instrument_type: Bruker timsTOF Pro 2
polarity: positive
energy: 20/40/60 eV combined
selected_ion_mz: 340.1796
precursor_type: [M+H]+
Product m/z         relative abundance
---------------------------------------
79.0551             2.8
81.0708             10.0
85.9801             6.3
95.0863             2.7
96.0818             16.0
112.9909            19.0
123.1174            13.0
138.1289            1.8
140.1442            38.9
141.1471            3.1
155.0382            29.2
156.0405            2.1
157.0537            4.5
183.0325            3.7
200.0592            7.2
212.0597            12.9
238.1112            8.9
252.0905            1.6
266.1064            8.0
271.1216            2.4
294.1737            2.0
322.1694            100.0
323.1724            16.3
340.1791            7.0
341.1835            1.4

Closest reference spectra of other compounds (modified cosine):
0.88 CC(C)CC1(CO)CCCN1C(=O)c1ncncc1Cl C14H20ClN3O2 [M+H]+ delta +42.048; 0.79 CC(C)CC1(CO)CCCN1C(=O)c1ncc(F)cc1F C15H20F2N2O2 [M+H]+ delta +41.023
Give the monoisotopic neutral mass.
339.1714
Formula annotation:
C17H26ClN3O2
Key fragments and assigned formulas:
322.1694 C17H25ClN3O+; 155.0382 C7H8ClN2+; 140.1442 C9H18N+; 112.9909 C4H2ClN2+; 96.0818 C6H10N+
Report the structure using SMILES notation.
CC(C)CC1(CO)CCCN1C(=O)c1nc(C(C)C)ncc1Cl
